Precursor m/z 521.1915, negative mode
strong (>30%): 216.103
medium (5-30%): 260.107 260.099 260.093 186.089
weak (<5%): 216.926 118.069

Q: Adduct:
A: [2M-H]-
Q: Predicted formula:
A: C14H15NO4
Q: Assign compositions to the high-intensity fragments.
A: 260.093 C14H14NO4-; 216.103 C13H14NO2-
Q: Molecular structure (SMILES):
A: O=C(O)C1CN(C(=O)C2CCOC2)c2ccccc21
Q: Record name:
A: 1-(oxolane-3-carbonyl)-2,3-dihydro-1H-indole-3-carboxylic acid
Q: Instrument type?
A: Bruker timsTOF Pro 2
Q: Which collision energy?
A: 20/40/60 eV combined
